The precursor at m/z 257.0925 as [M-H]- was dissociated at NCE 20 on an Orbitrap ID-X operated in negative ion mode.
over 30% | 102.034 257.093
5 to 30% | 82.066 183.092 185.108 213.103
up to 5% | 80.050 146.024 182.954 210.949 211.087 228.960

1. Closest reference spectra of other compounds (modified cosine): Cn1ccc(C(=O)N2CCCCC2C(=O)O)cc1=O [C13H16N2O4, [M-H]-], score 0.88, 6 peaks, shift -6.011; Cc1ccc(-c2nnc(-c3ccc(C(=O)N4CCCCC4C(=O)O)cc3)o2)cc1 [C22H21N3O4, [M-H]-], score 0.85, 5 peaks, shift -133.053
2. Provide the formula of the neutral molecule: C14H14N2O3
3. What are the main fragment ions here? 213.103 C13H13N2O-, 185.108 C12H13N2-, 183.092 C12H11N2-, 102.034 C7H4N-, 82.066 C5H8N-
4. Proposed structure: N#Cc1ccc(C(=O)N2CCCCC2C(=O)O)cc1
